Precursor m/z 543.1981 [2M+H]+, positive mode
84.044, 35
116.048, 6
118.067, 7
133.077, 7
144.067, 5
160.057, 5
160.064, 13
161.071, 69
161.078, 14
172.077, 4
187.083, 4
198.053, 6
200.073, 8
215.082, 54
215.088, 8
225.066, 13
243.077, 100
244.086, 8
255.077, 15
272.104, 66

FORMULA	C14H13N3O3
FRAGMENTS	272.104 C14H14N3O3+; 243.077 C13H11N2O3+; 161.071 C9H9N2O+
GROUPS	amide, lactam, benzene ring
SMILES	c1(NC(=O)C2CNC(=O)C2)ccc(-c2cnco2)cc1
NAME	N-[4-(1,3-oxazol-5-yl)phenyl]-5-oxopyrrolidine-3-carboxamide
INSTRUMENT	Bruker timsTOF Pro 2
COLLISION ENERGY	60 eV
CCS	226.6
